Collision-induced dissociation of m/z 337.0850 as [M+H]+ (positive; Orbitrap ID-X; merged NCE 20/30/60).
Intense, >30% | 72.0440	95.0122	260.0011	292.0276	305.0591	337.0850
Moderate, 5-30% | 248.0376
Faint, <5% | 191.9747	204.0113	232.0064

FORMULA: C15H16N2O5S
SMILES: COC(=O)c1c(NC(=O)c2ccco2)sc(C(=O)N(C)C)c1C
